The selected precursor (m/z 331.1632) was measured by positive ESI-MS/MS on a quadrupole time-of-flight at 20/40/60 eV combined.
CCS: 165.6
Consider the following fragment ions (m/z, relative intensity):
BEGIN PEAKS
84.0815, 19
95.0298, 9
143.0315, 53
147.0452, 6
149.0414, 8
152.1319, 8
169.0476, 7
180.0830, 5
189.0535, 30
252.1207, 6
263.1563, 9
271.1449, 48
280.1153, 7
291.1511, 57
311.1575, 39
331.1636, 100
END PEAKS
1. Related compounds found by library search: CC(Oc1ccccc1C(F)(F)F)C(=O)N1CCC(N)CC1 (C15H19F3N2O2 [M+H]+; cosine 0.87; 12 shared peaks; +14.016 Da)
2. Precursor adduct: [M+H]+
3. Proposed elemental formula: C16H21F3N2O2
4. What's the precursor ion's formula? C16H22F3N2O2+
5. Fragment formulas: 311.1575 C16H21F2N2O2+, 291.1511 C16H20FN2O2+, 271.1449 C16H19N2O2+
6. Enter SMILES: CNC1CCN(C(=O)C(C)Oc2ccccc2C(F)(F)F)CC1
7. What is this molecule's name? 1-[4-(methylamino)piperidin-1-yl]-2-[2-(trifluoromethyl)phenoxy]propan-1-one
